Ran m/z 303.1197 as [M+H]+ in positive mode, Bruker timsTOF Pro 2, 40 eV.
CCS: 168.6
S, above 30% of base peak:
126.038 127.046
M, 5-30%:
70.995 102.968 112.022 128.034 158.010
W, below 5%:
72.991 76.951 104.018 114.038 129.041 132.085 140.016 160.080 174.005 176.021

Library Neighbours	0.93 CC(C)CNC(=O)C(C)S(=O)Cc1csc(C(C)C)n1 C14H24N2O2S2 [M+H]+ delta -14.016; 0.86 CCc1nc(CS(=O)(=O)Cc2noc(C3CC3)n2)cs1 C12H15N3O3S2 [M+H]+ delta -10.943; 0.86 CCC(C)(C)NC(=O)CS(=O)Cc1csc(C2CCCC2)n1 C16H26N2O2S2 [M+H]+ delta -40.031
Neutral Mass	302.1123
Formula	C13H22N2O2S2
Precursor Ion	C13H23N2O2S2+
Smiles	C(C)c1nc(CS(=O)C(C)C(=O)NCC(C)C)cs1
